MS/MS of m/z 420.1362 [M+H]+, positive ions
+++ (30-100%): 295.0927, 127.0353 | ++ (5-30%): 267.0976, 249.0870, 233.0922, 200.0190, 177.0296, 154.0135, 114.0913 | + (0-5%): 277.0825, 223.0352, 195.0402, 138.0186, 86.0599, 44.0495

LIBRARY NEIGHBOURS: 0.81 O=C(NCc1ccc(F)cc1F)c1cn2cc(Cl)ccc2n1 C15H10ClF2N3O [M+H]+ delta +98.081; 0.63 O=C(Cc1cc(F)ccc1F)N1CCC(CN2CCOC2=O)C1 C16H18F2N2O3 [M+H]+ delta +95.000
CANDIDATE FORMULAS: C20H19F2N3O5 (-0.8 ppm), C13H16F3N9O4 (+2.8 ppm), C15H17N9O6 (-3.0 ppm), C11H18F5N9OS (+3.4 ppm); 95 CHNOPSFCl formulas within 5 ppm
FORMULA: C20H19F2N3O5
PRECURSOR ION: C20H20F2N3O5+
FRAGMENTS: 249.0870 C12H13N2O4+; 233.0922 C12H13N2O3+; 195.0402 C8H7N2O4+; 177.0296 C8H5N2O3+; 127.0353 C7H5F2+; 114.0913 C6H12NO+; 44.0495 C2H6N+
CLASS: Organoheterocyclic compounds > Pyridines and derivatives > Pyridinecarboxylic acids and derivatives
SMILES: CC1CCOC2Cn3cc(C(=O)NCc4ccc(F)cc4F)c(=O)c(O)c3C(=O)N12
NAME: Dolutegravir
INSTRUMENT: Orbitrap ID-X
COLLISION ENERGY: 60% (normalized)
